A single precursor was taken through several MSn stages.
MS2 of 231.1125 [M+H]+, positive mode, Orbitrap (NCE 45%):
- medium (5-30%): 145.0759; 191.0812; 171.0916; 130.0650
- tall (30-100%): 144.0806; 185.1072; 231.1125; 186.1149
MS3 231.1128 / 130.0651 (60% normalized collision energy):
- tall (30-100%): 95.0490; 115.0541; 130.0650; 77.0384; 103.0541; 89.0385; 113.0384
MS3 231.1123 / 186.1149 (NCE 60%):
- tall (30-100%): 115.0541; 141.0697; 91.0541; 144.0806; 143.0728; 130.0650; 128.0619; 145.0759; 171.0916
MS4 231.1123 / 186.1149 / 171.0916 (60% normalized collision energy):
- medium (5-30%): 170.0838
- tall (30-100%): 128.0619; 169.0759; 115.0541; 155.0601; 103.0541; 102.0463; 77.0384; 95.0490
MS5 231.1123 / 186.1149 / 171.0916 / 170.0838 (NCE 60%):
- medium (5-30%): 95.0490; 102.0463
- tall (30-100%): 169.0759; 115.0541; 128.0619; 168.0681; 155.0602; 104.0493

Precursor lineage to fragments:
C13H15N2O2+, minus CHO2 gives C12H14N2+, minus CH3 gives C11H11N2+, minus H gives C11H10N2+
formula	C13H14N2O2
smiles	Cc1cc(C)n(-c2ccc(CC(=O)O)cc2)n1
